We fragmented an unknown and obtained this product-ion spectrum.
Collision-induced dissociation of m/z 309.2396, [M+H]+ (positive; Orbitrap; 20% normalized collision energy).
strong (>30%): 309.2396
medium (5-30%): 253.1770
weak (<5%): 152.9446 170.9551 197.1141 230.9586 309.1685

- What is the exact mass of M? 308.2325
- PRECURSOR_FORMULA: C15H29N6O+
- Label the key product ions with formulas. 253.1770 C11H21N6O+
- Fragment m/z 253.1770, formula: C11H21N6O+
- What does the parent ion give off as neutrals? C4H8 (butene) to 253.1770
- Elemental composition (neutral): C15H28N6O
- Total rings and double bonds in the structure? 5
- What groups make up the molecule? morpholine
- Output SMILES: CCC(C)Nc1nc(NC(C)(C)C)nc(N2CCOCC2)n1
